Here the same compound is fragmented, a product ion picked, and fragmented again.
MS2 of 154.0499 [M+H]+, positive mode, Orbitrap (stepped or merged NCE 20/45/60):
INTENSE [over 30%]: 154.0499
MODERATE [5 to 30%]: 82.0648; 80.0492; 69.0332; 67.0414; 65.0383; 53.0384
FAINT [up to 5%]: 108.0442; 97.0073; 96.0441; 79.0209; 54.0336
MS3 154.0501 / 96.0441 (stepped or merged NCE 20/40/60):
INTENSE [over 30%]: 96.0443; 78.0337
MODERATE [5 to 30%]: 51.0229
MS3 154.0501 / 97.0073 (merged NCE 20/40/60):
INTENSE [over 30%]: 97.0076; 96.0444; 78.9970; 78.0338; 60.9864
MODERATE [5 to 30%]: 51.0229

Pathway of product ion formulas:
C7H8NO3+, minus C2H2O2 gives C5H6NO+
1. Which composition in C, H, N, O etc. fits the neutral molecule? C7H7NO3
2. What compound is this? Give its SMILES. O=C(O)c1ncc(C2CC2)o1
